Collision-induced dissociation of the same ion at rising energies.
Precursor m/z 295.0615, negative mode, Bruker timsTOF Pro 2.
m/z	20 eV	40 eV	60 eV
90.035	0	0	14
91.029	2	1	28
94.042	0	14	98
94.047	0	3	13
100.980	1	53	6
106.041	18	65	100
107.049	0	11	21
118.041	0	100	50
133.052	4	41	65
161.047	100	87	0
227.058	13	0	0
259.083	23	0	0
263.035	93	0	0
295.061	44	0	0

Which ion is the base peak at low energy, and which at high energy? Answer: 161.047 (C7H5N4O-) and 106.041 (C5H4N3-), respectively.
What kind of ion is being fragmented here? [M-H]-. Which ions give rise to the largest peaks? 263.035 C11H8ClN4O2-; 259.083 C12H11N4O3-; 227.058 C11H7N4O2-; 161.047 C7H5N4O-; 133.052 C6H5N4-; 118.041 C6H4N3-; 106.041 C5H4N3-; 100.980 C4H2ClO-. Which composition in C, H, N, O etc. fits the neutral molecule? C12H13ClN4O3. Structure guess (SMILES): COC1CC(c2ncn[nH]2)N(C(=O)c2ccoc2Cl)C1. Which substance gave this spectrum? 5-[(2S,4R)-1-(2-chlorofuran-3-carbonyl)-4-methoxypyrrolidin-2-yl]-1H-1,2,4-triazole.
